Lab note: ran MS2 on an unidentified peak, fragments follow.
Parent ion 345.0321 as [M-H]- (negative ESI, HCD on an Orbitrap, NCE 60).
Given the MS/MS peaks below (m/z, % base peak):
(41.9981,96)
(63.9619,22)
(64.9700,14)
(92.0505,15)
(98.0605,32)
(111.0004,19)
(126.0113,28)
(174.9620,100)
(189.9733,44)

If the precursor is [M-H]-, then M = 345.0321 + 1.0073 = 346.0394 Da.
A 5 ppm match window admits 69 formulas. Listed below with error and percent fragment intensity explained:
C13H15ClN2O5S +1.0 ppm, 100%
C12H15N2O6PS +1.5 ppm, 100%
C11H17ClF2N2O2S2 +1.7 ppm, 100%
Both C13H15ClN2O5S and C12H15N2O6PS account for the product ions equally. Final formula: C13H15ClN2O5S (+1.0 ppm, RDBE 7).
Key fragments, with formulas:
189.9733 C6H5ClNO2S-, loss of C7H9NO3
174.9620 C6H4ClO2S-, loss of C7H10N2O3
111.0004 C6H4Cl-, loss of C7H10N2O5S
98.0605 C5H8NO-, loss of C8H6ClNO4S
92.0505 C6H6N-, loss of C7H8ClNO5S
63.9619 O2S-, loss of C13H14ClN2O3
41.9981 CNO-, loss of C12H14ClNO4S; cyanate
Substructures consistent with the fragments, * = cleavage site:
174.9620 *c1ccc(S(*)(=O)=O)c(Cl)c1
111.0004 *c1ccc(*)c(Cl)c1
What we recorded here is 4-[(3-carbamoylpiperidin-1-yl)sulfonyl]-3-chlorobenzoic acid, with formula C13H15ClN2O5S and SMILES c1(Cl)cc(C(=O)O)ccc1S(=O)(=O)N1CCCC(C(N)=O)C1.
